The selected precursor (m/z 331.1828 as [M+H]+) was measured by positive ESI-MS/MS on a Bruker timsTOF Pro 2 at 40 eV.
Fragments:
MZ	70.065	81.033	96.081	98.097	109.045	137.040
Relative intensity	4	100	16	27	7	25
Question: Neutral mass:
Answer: 330.1744
Question: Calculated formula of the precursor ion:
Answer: C19H24FN2O2+
Question: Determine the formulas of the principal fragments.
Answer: 137.040 C8H6FO+; 109.045 C7H6F+; 98.097 C6H12N+; 96.081 C6H10N+; 81.033 C5H5O+; 70.065 C4H8N+
Question: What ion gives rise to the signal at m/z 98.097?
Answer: C6H12N+
Question: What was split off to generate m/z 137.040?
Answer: C11H18N2O
Question: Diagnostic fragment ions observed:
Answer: 109.045 = fluorobenzyl
Question: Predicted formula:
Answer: C19H23FN2O2
Question: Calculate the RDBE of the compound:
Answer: 9
Question: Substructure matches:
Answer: amide, tertiary amine, benzene ring, piperidine, furan, aryl fluoride
Question: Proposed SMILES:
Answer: C1(N(Cc2ccco2)C(=O)c2ccc(F)c(C)c2)CCN(C)CC1
